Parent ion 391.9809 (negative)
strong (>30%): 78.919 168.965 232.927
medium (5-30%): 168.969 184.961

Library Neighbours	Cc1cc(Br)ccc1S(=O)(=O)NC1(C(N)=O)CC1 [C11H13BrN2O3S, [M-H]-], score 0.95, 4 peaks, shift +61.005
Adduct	[M-H]-
Neutral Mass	392.9895
Formula	C14H12BrN5O2S
Fragments	232.927 C7H6BrO2S-, 168.965 C7H6Br-, 78.919 Br-
Smiles	Cc1cc(S(=O)(=O)Nc2ccccc2-n2cnnn2)ccc1Br
Name	4-bromo-3-methyl-N-[2-(1H-1,2,3,4-tetrazol-1-yl)phenyl]benzene-1-sulfonamide
Instrument	Bruker timsTOF Pro 2
Collision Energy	40 eV
Ccs	176.2
